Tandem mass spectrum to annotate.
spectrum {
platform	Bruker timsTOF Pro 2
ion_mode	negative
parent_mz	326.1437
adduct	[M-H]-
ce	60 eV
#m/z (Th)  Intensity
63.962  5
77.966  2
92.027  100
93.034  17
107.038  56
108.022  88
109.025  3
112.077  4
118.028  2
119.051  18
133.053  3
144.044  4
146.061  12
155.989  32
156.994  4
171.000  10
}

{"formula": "C16H25NO4S", "smiles": "CC(C)COc1ccc(S(=O)(=O)NC2CCC(CO)C2)cc1"}
